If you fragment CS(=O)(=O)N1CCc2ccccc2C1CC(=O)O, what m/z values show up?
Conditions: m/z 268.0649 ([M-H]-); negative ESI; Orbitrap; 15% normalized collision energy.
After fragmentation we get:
```text
• 63.9620;6 O2S-
• 78.9853;100 CH3O2S-
• 144.0813;6 C10H10N-
• 190.0866;13 C11H12NO2-
• 224.0743;13 C11H14NO2S-
• 268.0641;19 C12H14NO4S-
```
